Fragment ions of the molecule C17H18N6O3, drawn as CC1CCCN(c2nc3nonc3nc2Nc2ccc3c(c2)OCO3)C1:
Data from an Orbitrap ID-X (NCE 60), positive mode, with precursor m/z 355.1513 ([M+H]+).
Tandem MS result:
55.0540 870 C4H7+
98.0961 999 C6H12N+
125.1070 166
148.0390 173
170.0586 155
188.0452 161
215.0563 158
254.0669 201 C12H8N5O2+
